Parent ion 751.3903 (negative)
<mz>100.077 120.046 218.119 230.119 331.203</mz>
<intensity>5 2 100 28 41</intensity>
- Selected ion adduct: [2M-H]-
- Which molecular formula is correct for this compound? C20H28N2O5
- Annotation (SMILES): COc1ccc(C(NC(=O)C2CCCN(C(=O)C(C)(C)C)C2)C(=O)O)cc1
- Instrument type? Bruker timsTOF Pro 2
- Energy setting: 60 eV
- CCS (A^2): 279.7
